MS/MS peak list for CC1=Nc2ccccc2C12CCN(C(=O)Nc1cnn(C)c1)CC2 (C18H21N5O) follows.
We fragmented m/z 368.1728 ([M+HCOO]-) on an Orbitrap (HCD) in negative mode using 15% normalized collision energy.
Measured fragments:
44.9977	33
199.1234	16 (C13H15N2-)
322.1667	100 (C18H20N5O-)
